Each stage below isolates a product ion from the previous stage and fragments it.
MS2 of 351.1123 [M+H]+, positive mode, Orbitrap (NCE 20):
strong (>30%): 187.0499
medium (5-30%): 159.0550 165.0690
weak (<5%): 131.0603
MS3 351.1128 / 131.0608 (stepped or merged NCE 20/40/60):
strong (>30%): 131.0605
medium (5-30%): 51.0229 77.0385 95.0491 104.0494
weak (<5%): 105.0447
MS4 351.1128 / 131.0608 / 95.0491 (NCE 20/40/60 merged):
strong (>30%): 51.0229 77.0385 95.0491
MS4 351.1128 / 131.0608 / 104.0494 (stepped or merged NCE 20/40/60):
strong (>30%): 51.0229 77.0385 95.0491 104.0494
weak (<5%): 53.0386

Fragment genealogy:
C15H19N4O4S+, minus C7H12N2O4S gives C8H7N2+, minus CHN gives C7H6N+
Question: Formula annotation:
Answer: C15H18N4O4S
Question: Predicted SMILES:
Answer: CS(=O)(=O)N1CCN(C(=O)Cn2c(=O)cnc3ccccc32)CC1
